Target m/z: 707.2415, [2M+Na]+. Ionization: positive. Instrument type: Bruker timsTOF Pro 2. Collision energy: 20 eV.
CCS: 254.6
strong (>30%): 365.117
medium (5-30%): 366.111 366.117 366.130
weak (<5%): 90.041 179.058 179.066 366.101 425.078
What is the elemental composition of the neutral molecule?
C16H18N6OS
What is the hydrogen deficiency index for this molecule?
11
Connectivity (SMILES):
Cc1cnc(C(C)CNC(=O)Nc2ccc(-n3cccn3)nc2)s1
